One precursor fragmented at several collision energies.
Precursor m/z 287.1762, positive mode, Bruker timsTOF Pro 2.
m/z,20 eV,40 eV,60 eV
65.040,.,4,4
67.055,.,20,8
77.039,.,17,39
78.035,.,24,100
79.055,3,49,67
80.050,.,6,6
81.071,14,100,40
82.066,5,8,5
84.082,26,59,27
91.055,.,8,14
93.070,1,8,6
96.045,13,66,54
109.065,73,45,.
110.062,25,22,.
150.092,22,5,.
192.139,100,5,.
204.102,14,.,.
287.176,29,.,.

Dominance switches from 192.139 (C12H18NO+) to 78.035 (C5H4N+) across the collision energy range.
{"adduct": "[M+H-H2O]+", "formula": "C17H24N2O3", "smiles": "CC(O)(CC(=O)N1CCC(Oc2ccccn2)CC1)C1CC1"}
